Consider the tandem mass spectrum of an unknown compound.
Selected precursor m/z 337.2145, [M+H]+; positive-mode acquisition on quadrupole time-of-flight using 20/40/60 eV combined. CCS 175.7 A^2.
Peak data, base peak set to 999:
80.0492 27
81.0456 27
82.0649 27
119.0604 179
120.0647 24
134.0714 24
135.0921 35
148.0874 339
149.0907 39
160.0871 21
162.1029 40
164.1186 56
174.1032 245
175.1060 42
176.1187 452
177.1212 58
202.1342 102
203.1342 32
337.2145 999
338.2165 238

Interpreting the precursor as [M+H]+ gives M = 337.2145 - 1.0073, i.e. 336.2072 Da.
25 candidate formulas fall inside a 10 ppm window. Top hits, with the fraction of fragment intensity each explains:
C16H25FN6O -0.5 ppm, 77%
C18H29ClN4 -2.5 ppm, 76%
C19H24N6 +2.9 ppm, 76%
Candidate C19H24N6 preferred (+2.9 ppm, RDBE 11); candidates such as C16H25FN6O achieve the same coverage only with more heteroatom kinds.
Working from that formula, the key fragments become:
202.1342 C12H16N3+, loss of C7H9N3
176.1187 C10H14N3+, loss of C9H11N3
174.1032 C10H12N3+, loss of C9H13N3
164.1186 C9H14N3+, loss of C10H11N3
162.1029 C9H12N3+, loss of C10H13N3
148.0874 C8H10N3+, loss of C11H15N3
119.0604 C7H7N2+, loss of C12H18N4
Identity: 1,4-bis(2-cyclopropylpyrimidin-4-yl)-1,4-diazepane, C19H24N6, structure c1cc(N2CCCN(c3ccnc(C4CC4)n3)CC2)nc(C2CC2)n1.
